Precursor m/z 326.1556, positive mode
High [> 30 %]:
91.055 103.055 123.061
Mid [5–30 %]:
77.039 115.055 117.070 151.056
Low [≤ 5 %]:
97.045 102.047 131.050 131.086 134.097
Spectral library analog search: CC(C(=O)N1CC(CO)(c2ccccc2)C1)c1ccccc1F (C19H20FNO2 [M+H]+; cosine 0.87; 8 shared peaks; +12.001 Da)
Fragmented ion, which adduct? [M+H]+
Candidate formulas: C20H20FNO2 (+1.6 ppm), C20H23NOS (-5.3 ppm), C18H19F4N (+9.1 ppm); 35 CHNOPSFCl formulas within 10 ppm
So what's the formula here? C20H20FNO2
Detected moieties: amide; benzene ring; aryl fluoride
Structure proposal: O=C(CC1CC1c1ccccc1)NC1CCOc2c(F)cccc21
Instrument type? Bruker timsTOF Pro 2
CE: 60 eV
CCS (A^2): 179.5
